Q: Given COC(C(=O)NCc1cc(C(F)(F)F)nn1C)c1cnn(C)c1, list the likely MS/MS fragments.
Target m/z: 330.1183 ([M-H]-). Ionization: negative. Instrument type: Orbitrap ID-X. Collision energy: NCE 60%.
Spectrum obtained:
strong (>30%): 41.9981 64.0061 68.9952 79.0296
medium (5-30%): 54.0344 65.0140 66.0345 106.0168 121.0402 149.0325
weak (<5%): 129.0266
